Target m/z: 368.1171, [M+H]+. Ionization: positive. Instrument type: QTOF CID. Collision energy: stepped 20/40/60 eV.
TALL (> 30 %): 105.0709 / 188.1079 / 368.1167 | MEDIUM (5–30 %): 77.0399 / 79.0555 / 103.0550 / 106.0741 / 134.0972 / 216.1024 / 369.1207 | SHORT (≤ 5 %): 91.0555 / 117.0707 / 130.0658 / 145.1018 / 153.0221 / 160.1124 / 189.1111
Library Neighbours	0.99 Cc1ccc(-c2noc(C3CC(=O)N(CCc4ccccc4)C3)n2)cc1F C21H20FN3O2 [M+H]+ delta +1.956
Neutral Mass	367.1088
Candidate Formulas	C20H18ClN3O2 (+2.9 ppm), C14H26Cl2F3NS (-4.6 ppm), C15H16ClF2N7 (-7.0 ppm); 107 CHNOPSFCl formulas within 10 ppm
Formula	C20H18ClN3O2
Precursor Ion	C20H19ClN3O2+
Smiles	O=C1CC(c2nc(-c3ccccc3Cl)no2)CN1CCc1ccccc1
